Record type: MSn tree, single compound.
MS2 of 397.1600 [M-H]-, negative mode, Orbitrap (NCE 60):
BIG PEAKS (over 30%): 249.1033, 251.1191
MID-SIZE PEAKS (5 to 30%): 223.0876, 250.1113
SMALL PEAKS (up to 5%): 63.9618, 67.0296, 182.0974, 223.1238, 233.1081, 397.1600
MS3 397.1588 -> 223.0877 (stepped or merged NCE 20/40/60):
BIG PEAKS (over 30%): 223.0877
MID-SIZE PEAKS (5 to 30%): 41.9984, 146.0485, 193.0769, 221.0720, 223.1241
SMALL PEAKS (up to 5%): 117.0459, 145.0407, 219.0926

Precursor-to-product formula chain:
C22H25N2O3S- -(C8H14O2S)-> C14H11N2O-
formula	C22H26N2O3S
smiles	O=C(c1ccccc1)N1CCCc2ccc(NS(=O)(=O)C3CCCCC3)cc21
